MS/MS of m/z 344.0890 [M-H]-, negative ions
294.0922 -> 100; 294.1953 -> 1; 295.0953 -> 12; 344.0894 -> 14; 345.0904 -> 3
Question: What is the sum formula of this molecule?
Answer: C14H17F2N3O3S
Question: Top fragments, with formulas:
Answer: 294.0922 C13H16N3O3S-
Question: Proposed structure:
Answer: Cc1nccn1CCCNS(=O)(=O)c1ccccc1OC(F)F
Question: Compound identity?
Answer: 2-(difluoromethoxy)-N-[3-(2-methyl-1H-imidazol-1-yl)propyl]benzene-1-sulfonamide
Question: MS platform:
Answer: Bruker timsTOF Pro 2
Question: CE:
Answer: 20 eV
Question: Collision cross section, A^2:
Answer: 173.6
